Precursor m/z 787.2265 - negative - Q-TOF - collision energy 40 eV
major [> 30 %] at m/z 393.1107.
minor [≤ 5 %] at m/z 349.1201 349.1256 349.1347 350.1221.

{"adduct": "[2M-H]-", "neutral_mass": "394.1174", "formula": "C16H21F3N2O4S", "groups": "carboxylic acid; tertiary amine; sulfonamide; benzene ring; piperidine; trifluoromethyl", "smiles": "CCN(CC(=O)O)C1CCN(S(=O)(=O)c2ccccc2C(F)(F)F)CC1", "name": "2-[ethyl({1-[2-(trifluoromethyl)benzenesulfonyl]piperidin-4-yl})amino]acetic acid"}
